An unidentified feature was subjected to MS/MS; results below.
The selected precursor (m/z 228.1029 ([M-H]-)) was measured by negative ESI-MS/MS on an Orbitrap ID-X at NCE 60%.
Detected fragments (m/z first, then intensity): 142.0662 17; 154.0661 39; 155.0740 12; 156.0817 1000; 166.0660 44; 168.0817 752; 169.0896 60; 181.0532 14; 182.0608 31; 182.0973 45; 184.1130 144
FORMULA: C14H15NO2
SMILES: O=C(O)CC1CCCc2c1[nH]c1ccccc21
